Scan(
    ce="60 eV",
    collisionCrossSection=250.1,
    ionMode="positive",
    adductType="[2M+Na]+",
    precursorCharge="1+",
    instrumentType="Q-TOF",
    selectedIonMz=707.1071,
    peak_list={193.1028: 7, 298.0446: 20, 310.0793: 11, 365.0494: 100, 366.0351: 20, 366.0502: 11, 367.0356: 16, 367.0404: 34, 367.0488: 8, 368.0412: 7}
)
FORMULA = C18H15ClN2OS
PRECURSOR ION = C36H30Cl2N4NaO2S2+
